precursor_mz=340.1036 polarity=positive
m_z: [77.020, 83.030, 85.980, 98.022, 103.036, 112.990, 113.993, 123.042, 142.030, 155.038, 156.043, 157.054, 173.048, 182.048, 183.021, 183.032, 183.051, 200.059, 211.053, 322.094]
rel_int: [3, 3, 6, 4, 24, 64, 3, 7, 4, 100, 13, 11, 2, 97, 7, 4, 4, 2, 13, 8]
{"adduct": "[M+H]+", "candidate_formulas": "C10H20F3NO6S (-0.1 ppm), C13H17ClF3N3O2 (+0.5 ppm), C10H15F2N5O6 (-8.0 ppm); 70 CHNOPSFCl formulas within 10 ppm", "formula": "C13H17ClF3N3O2", "groups": "amide; alcohol; pyrimidine; trifluoromethyl; aryl chloride", "smiles": "CCC(NC(=O)c1nc(C(C)C)ncc1Cl)C(O)C(F)(F)F", "instrument": "Bruker timsTOF Pro 2", "collision_energy": "40 eV", "ccs": "170.1"}
